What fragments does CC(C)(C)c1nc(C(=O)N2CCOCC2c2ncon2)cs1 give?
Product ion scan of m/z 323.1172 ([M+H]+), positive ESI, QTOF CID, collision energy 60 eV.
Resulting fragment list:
83.9908	258	C3H2NS+
86.0605	21	C4H8NO+
111.9855	407	C4H2NOS+
125.0296	26	C6H7NS+
140.0533	24	C7H10NS+
168.0480	999	C8H10NOS+
186.0591	25
CCS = 173.6
